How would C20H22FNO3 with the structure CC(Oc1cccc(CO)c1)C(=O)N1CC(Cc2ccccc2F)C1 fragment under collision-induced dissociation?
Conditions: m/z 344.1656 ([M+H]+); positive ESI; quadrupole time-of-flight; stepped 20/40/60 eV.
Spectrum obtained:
344.1665[77] (C20H23FNO3+); 326.1555[1000] (C20H21FNO2+); 298.1605[559] (C19H21FNO+); 221.1213[116] (C13H16FNO+); 192.1189[131] (C12H15FN+); 164.0873[456] (C10H11FN+); 149.0761[168] (C10H10F+); 147.0611[88] (C10H8F+);
135.0809[345] (C9H11O+); 135.0606[86] (C9H8F+); 133.0654[205]; 121.0657[86]; 109.0453[438] (C7H6F+); 107.0860[87] (C8H11+); 107.0497[176] (C7H7O+); 105.0704[102] (C8H9+);
91.0547[244] (C7H7+); 89.0391[83] (C7H5+); 79.0546[117] (C6H7+); 77.0394[76]
Ion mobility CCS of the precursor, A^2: 182.5
